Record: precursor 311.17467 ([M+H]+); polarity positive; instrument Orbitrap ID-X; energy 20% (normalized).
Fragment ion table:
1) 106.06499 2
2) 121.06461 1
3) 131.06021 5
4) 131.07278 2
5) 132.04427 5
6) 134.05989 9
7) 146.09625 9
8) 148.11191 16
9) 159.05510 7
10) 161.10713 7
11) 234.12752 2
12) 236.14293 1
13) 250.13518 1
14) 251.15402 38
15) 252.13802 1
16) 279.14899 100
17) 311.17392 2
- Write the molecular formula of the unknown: C19H22N2O2
- Identify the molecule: 2-methoxy-2-phenyl-N'-(2,3,4-trimethylbenzylidene)acetohydrazide
- Write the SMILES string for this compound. COC(C(=O)NN=Cc1ccc(C)c(C)c1C)c1ccccc1
